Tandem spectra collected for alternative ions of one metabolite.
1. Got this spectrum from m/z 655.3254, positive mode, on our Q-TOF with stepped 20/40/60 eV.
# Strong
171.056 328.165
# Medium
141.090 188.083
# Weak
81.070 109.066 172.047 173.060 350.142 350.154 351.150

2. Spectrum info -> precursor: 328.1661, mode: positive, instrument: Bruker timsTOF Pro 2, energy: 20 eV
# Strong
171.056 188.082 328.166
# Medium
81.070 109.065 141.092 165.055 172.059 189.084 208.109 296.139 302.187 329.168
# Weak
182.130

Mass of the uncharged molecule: 327.1591 from 655.3254 as [2M+H]+; 327.1588 from 328.1661 as [M+H]+.
1. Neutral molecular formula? C18H21N3O3
2. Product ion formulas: from the [2M+H]+ precursor, 328.165 C18H22N3O3+; 188.083 C10H10N3O+; 171.056 C10H7N2O+; 141.090 C8H13O2+
3. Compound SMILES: c1ccc(-n2cnc(C(=O)NC3CCC(C(=O)OC)CC3)c2)cc1
